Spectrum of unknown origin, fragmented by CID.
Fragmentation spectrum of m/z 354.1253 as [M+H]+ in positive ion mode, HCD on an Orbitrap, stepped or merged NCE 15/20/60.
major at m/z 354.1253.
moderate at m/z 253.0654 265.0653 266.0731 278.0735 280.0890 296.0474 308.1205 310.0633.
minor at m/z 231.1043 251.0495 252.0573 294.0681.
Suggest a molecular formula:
C21H20ClNO2
Best-matching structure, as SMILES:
CCCC(C(=O)O)c1c(C)nc2ccc(Cl)cc2c1-c1ccccc1
Which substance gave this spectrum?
HIV-1 integrase inhibitor 2
